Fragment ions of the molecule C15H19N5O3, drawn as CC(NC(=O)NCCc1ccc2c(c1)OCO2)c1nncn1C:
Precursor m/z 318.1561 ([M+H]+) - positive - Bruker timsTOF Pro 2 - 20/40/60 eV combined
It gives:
+++ above 30% of base peak: [84.056 [C3H6N3+] 110.072 [C5H8N3+] 127.098 [C5H11N4+] 153.078 [C6H9N4O+]]
++ 5-30%: [149.060 [C9H9O2+] 318.157 [C15H20N5O3+]]
+ below 5%: [166.087 [C9H12NO2+]]
CCS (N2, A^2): 164.0
